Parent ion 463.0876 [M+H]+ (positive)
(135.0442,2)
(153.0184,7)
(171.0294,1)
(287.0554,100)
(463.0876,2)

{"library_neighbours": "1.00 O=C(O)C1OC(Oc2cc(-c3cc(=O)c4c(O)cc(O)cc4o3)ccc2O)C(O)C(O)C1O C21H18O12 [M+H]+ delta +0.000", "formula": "C21H18O12", "fragments": "287.0554 C15H11O6+, 153.0184 C7H5O4+", "neutral_losses": "C6H8O6 (an anhydro-hexuronic acid) to 287.0554", "class": "Flavonoid glycosides", "np_class": "Shikimates and Phenylpropanoids; Flavonoids", "smiles": "O=C(O)C1OC(Oc2cc(O)c3c(=O)cc(-c4ccc(O)c(O)c4)oc3c2)C(O)C(O)C1O", "name": "Luteolin-7-glucuronide", "reported_from": "Cynara cardunculus, Sonchus arvensis, Tanacetum parthenium, among others", "instrument": "Orbitrap ID-X", "collision_energy": "merged NCE 20/30/60"}
